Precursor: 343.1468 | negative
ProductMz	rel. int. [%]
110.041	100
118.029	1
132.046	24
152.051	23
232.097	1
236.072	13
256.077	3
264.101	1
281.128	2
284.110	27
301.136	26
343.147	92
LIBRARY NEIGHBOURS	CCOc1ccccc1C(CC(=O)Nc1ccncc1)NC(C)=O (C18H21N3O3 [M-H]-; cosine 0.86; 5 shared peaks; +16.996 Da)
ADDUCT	[M-H]-
CANDIDATE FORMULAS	C21H25ClO2 (-0.7 ppm), C19H21FN2O3 (+1.3 ppm), C13H27Cl2FN4O (-1.5 ppm), C9H25ClN8O2S (+9.0 ppm), C11H22F2N4O6 (+9.7 ppm); 63 CHNOPSFCl formulas within 10 ppm
FORMULA	C19H21FN2O3
FRAGMENTS	301.136 C17H18FN2O2-; 284.110 C17H15FNO2-; 236.072 C15H10NO2-; 152.051 C8H7FNO-; 132.046 C8H6NO-; 110.041 C6H5FN-
NEUTRAL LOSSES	C2H2O (ketene) to 301.136
RDBE	10
SMILES	CCOc1ccccc1C(CC(=O)Nc1ccccc1F)NC(C)=O
INSTRUMENT	Bruker timsTOF Pro 2
COLLISION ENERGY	20 eV
CCS	183.1
